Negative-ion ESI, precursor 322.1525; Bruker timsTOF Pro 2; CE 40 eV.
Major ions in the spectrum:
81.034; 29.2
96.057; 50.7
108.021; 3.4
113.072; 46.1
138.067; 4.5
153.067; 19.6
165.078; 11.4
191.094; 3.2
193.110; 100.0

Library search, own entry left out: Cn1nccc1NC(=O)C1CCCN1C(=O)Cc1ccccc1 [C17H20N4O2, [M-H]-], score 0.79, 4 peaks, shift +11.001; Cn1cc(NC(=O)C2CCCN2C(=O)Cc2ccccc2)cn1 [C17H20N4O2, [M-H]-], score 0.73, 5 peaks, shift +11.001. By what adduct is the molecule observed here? [M-H]-. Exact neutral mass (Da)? 323.1594. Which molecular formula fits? C14H21N5O4. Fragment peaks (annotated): 193.110 C9H13N4O-; 153.067 C7H9N2O2-; 113.072 C5H9N2O-; 96.057 C4H6N3-; 81.034 C5H5O-. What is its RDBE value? 7. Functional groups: carboxylic acid; amide; urea; pyrrolidine; pyrazole. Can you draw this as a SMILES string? CC(C)NC(=O)N1CCCC1C(=O)Nc1ccn(CC(=O)O)n1.
